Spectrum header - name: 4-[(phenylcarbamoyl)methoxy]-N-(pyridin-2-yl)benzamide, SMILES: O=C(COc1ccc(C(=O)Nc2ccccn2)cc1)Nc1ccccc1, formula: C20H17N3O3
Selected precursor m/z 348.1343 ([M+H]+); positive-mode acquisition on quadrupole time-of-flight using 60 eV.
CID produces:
65.039 (4), 77.039 (12), 78.034 (6), 79.055 (10), 91.054 (2), 93.034 (29), 106.066 (51), 107.049 (3), 121.029 (100), 196.076 (5)
